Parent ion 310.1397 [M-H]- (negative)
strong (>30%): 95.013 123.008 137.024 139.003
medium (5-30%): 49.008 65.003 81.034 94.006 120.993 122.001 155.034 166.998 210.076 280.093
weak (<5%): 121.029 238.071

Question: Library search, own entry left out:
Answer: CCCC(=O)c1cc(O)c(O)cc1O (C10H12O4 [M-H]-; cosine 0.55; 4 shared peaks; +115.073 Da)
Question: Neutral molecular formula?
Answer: C14H21N3O5
Question: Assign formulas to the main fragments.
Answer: 280.093 C12H14N3O5-; 155.034 C7H7O4-; 137.024 C7H5O3-; 81.034 C5H5O-; 65.003 C4HO-
Question: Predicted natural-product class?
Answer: Shikimates and Phenylpropanoids; Phenolic acids (C6-C1); Simple phenolic acids
Question: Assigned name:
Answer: Leonurine
Question: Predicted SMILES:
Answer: COc1cc(C(=O)OCCCCN=C(N)N)cc(OC)c1O
Question: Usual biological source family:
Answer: Lamiaceae
Question: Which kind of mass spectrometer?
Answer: Orbitrap ID-X
Question: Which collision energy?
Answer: NCE 60%
